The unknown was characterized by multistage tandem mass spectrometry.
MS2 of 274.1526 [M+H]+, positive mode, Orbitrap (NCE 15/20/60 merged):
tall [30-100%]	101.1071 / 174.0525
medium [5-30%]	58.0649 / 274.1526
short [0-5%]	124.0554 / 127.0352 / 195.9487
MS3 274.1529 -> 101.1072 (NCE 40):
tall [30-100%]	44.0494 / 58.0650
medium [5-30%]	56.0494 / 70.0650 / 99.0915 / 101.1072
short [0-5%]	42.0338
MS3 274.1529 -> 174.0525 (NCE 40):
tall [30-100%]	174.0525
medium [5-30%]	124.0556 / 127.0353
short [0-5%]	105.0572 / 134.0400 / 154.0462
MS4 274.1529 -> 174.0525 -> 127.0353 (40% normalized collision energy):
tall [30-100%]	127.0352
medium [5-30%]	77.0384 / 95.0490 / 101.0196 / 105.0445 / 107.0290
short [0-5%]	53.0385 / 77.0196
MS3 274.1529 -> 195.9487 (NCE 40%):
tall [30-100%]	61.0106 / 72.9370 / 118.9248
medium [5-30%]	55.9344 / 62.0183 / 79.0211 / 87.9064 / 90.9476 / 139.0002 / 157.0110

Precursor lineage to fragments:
C13H19F3N3+ -(C8H6F3N)-> C5H13N2+
C13H19F3N3+ -(C5H12N2)-> C8H7F3N+ -(CH2FN)-> C7H5F2+
Q: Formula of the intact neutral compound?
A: C13H18F3N3
Q: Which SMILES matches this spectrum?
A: CN1CCN(Cc2ccc(N)cc2C(F)(F)F)CC1
